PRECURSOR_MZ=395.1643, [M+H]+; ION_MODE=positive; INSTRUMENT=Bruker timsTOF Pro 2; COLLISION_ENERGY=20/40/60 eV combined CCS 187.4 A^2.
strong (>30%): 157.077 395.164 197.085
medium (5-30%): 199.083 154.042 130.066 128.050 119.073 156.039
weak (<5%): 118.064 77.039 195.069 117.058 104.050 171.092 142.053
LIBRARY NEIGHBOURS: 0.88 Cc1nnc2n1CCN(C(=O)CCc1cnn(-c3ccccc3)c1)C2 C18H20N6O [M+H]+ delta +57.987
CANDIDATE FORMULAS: C10H26ClF2N8O2P (-0.7 ppm), C22H23ClN4O (+2.5 ppm), C17H28FO7P (+3.4 ppm), C12H21ClF2N10O (+3.5 ppm), C18H25F3O6 (-8.4 ppm); 127 CHNOPSFCl formulas within 10 ppm
FORMULA: C22H23ClN4O
FRAGMENTS: 197.085 C10H14ClN2+, 157.077 C10H9N2+, 154.042 C8H9ClN+, 130.066 C9H8N+, 128.050 C9H6N+
SMILES: O=C(CCc1cnn(-c2ccccc2)c1)N1CCN(c2cccc(Cl)c2)CC1
NAME: 1-[4-(3-chlorophenyl)piperazin-1-yl]-3-(1-phenyl-1H-pyrazol-4-yl)propan-1-one
